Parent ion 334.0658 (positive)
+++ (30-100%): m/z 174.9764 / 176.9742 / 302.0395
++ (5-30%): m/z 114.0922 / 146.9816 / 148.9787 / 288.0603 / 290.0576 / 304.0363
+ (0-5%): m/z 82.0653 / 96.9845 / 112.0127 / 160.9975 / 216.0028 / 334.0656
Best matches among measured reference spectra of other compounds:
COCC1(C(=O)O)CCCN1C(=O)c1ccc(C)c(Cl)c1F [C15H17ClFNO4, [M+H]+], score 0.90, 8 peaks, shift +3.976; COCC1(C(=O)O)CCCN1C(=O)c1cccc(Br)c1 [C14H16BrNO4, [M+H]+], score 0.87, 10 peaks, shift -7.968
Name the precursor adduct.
[M+H]+
What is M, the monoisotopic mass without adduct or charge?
333.0579
What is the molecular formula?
C14H14ClF2NO4
Which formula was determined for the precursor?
C14H15ClF2NO4+
Top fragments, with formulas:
302.0395 C13H11ClF2NO3+; 288.0603 C13H13ClF2NO2+; 174.9764 C7H2ClF2O+; 146.9816 C6H2ClF2+; 114.0922 C6H12NO+
Exam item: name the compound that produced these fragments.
1-(3-chloro-2,4-difluorobenzoyl)-2-(methoxymethyl)pyrrolidine-2-carboxylic acid
Structure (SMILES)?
COCC1(C(=O)O)CCCN1C(=O)c1ccc(F)c(Cl)c1F
Instrument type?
Bruker timsTOF Pro 2
Which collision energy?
stepped 20/40/60 eV
Collision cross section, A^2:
165.9
